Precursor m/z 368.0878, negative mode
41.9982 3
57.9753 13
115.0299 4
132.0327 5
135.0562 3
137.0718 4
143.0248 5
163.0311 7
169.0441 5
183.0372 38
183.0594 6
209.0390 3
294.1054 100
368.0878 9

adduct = [M-H]-
formula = C16H17F2N3O3S
fragments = 183.0594 C8H11N2OS-, 169.0441 C7H9N2OS-, 57.9753 CNS-
diagnostic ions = 41.9982 = cyanate
smiles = CCCc1cc(=O)[nH]c(SCC(=O)Nc2ccc(OC(F)F)cc2)n1
name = MMP-9-IN-1
instrument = Orbitrap ID-X
collision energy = merged NCE 20/30/60
